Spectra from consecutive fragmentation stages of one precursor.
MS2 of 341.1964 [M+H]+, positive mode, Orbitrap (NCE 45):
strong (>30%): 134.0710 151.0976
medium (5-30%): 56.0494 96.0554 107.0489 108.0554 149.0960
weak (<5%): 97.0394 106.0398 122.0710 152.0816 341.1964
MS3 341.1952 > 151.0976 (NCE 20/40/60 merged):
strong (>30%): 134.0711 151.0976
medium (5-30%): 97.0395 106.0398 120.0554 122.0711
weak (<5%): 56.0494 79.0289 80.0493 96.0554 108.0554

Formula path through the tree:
C19H25N4O2+ -(C12H14O2)-> C7H11N4+
State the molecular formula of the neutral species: C19H24N4O2. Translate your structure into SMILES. CCCOc1ccc(CCC(=O)N2CC(Nc3ncccn3)C2)cc1.
